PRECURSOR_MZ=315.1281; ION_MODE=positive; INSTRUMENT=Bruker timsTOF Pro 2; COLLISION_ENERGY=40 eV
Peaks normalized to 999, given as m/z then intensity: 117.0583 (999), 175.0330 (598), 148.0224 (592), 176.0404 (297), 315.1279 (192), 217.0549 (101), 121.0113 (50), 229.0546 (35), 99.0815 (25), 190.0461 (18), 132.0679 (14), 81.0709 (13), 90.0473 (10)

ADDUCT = [M+H]+
FORMULA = C16H18N4OS
SMILES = c1ccc(-c2cn3nc(NCC4CCOCC4)sc3n2)cc1
